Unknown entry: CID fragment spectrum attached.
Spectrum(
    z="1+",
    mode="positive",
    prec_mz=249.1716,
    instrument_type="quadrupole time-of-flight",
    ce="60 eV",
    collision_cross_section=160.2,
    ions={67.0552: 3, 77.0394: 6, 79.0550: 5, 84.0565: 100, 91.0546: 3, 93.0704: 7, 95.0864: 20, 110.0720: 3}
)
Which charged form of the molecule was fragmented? [M+H]+
Chemical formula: C13H20N4O
Substructure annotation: amide
Assigned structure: CC(NC(=O)C1CC=CCC1C)c1nncn1C
Library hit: (1R,6R)-6-methyl-N-[1-(4-methyl-4H-1,2,4-triazol-3-yl)ethyl]cyclohex-3-ene-1-carboxamide
